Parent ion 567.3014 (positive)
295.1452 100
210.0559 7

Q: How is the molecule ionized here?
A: [2M+Na]+
Q: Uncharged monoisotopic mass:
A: 272.1558
Q: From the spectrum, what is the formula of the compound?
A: C13H24N2O2S
Q: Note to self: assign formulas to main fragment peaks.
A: 295.1452 C13H24N2NaO2S+, 210.0559 C8H13NNaO2S+
Q: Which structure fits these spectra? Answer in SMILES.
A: N1(C(=O)N2CCS(=O)C(C)(C)CC2)CCC(C)C1
Q: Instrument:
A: Bruker timsTOF Pro 2
Q: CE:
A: 40 eV
Q: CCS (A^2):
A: 233.4
